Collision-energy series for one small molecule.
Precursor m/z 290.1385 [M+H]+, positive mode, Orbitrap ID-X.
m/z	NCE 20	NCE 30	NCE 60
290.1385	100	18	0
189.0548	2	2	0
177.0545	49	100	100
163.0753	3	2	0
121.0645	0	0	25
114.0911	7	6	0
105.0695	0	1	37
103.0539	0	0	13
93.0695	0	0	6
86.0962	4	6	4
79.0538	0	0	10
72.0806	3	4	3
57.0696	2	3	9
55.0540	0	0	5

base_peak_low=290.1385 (C16H20NO4+); base_peak_high=177.0545 (C10H9O3+)
Fragmentation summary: 177.0545 C10H9O3+, 103.0539 C8H7+
Empirical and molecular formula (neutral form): C16H19NO4
Class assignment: Coumarins and derivatives
Proposed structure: Cc1cc(=O)oc2cc(OCC(=O)NCC(C)C)ccc12
